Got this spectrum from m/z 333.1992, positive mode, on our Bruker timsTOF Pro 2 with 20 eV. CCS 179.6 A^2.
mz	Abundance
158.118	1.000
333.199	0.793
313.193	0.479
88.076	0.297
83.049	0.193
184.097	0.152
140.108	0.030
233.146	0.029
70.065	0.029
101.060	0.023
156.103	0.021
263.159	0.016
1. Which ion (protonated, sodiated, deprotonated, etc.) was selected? [M+H]+
2. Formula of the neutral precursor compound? C16H26F2N2O3
3. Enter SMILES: CC1CN(C(=O)NCC2CCC(F)(F)CC2)CC2(CCOC2)O1
